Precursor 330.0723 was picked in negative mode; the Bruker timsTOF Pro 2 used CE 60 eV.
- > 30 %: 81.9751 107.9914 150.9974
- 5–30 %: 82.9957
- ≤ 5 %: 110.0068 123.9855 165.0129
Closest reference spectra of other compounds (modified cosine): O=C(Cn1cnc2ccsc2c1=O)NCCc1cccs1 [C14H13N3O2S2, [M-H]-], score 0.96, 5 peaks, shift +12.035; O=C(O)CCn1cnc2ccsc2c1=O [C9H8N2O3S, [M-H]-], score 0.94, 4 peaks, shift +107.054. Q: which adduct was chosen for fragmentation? [M-H]-. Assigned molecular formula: C16H14FN3O2S. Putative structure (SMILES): c1(F)ccc(CCNC(=O)Cn2cnc3ccsc3c2=O)cc1.
